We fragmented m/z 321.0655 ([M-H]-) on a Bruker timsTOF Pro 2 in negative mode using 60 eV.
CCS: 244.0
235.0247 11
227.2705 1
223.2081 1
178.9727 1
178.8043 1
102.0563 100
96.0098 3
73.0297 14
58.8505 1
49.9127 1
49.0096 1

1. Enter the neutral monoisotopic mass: 322.0720
2. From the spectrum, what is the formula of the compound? C15H15ClN2O4
3. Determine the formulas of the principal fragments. 102.0563 C4H8NO2-; 96.0098 C4H2NO2-; 73.0297 C3H5O2-
4. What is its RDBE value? 9
5. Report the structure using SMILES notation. CC(CNC(=O)Cc1coc(-c2ccc(Cl)cc2)n1)C(=O)O
